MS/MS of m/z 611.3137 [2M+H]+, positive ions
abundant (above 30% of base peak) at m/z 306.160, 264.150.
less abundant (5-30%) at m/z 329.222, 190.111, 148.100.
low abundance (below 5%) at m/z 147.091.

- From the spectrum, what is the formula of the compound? C19H19N3O
- Proposed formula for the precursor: C38H39N6O2+
- Propose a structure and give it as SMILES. CC(=O)N1CCCN(Cc2cccc(C#N)c2)c2ccccc21
- Which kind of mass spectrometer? Bruker timsTOF Pro 2
- CE: 40 eV
- CCS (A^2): 238.8
